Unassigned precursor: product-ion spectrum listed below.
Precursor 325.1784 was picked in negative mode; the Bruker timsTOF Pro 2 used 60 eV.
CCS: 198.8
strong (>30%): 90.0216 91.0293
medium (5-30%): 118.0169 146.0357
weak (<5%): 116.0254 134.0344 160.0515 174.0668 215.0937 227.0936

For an [M-H]- ion, the uncharged species has mass 325.1784 + 1.0073 = 326.1857 Da.
Taking C17H22N6O from the 31 candidates at 10 ppm (+0.5 ppm error, RDBE 10).
Explained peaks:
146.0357 C7H4N3O-, loss of C10H17N3
116.0254 C6H2N3-, loss of C11H19N3O
91.0293 C5H3N2-, loss of C12H18N4O
90.0216 C5H2N2-, loss of C12H19N4O
Fragment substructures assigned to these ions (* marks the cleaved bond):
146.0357 *CNC(=O)c1c[nH]c(C#N)c1
91.0293 *c1c[nH]c(C#N)c1
90.0216 *c1c[nH]c(C#N)c1
The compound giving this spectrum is 5-cyano-N-{[(2R,3S)-1-methyl-2-(1-methyl-1H-pyrazol-5-yl)piperidin-3-yl]methyl}-1H-pyrrole-3-carboxamide, C17H22N6O, SMILES CN1CCCC(CNC(=O)c2c[nH]c(C#N)c2)C1c1ccnn1C.
